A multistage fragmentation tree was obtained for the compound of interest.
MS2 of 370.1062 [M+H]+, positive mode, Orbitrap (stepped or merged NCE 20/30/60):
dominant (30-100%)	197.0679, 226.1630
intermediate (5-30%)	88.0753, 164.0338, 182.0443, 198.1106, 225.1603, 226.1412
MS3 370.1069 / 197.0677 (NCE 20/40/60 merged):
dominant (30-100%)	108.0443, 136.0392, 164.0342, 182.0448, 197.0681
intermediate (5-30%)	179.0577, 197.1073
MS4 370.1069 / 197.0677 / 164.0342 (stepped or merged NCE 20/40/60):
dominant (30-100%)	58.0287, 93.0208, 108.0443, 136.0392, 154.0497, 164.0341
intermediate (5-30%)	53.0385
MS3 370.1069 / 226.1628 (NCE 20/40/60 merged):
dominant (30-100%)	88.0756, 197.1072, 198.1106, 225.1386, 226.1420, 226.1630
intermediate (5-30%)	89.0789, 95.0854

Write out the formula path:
C15H20N3O6S+, minus C6H9N2O2S gives C9H11NO4+, minus CH5O gives C8H6NO3+
From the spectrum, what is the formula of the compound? C15H19N3O6S
Annotated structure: COc1cc(C(=O)O)cc(NS(=O)(=O)c2cnn(C(C)C)c2)c1OC
